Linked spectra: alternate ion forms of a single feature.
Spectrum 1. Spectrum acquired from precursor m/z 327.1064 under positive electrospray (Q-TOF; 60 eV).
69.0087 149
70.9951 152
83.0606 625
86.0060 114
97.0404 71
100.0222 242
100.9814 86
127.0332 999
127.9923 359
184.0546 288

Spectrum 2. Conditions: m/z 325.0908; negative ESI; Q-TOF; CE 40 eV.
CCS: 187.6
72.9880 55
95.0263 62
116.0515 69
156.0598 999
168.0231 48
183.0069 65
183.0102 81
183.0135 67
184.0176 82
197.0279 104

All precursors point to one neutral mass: 326.0991 from 327.1064 as [M+H]+; 326.0981 from 325.0908 as [M-H]-.
Q: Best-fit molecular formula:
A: C12H18N6OS2
Q: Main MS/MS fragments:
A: from the [M+H]+ precursor, 184.0546 C7H10N3OS+, 127.9923 C3H2N3OS+, 127.0332 C5H7N2S+, 100.0222 C4H6NS+, 69.0087 C2HN2O+
Q: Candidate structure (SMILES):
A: CNc1nc(CNC(=O)Nc2nnc(C(C)(C)C)s2)cs1
